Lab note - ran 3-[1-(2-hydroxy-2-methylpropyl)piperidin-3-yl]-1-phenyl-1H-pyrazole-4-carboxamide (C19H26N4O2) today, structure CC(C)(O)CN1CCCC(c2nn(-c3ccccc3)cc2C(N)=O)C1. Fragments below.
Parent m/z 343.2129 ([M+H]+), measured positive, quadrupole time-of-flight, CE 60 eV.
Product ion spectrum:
mz,intensity,formula
77.039,483,C6H5+
104.050,349,
106.065,392,
124.112,504,C8H14N+
145.076,302,C9H9N2+
157.078,462,C10H9N2+
167.074,533,C12H9N+
181.079,476,
185.072,311,C11H9N2O+
193.079,414,
194.084,602,C13H10N2+
195.092,828,C13H11N2+
200.083,493,C11H10N3O+
207.093,347,C14H11N2+
209.108,999,C14H13N2+
Collision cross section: 181.7
